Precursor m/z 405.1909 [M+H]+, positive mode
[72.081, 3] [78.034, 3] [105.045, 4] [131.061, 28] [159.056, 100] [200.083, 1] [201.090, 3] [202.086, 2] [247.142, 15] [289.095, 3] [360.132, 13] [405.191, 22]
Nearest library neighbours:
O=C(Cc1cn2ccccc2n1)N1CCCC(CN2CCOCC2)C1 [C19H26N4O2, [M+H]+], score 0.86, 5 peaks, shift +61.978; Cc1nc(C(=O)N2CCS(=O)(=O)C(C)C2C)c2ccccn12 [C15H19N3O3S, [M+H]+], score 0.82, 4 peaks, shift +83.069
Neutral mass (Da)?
404.1824
So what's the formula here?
C21H23F3N4O
Fragment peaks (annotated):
360.132 C19H17F3N3O+; 247.142 C12H18F3N2+; 159.056 C9H7N2O+; 72.081 C4H10N+
Structural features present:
amide, tertiary amine, benzene ring, pyridine, imidazole, trifluoromethyl
Enter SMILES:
CN(C)CCN(Cc1ccc(C(F)(F)F)cc1)C(=O)Cc1cn2ccccc2n1
MS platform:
Bruker timsTOF Pro 2
CE:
stepped 20/40/60 eV
CCS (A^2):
191.1
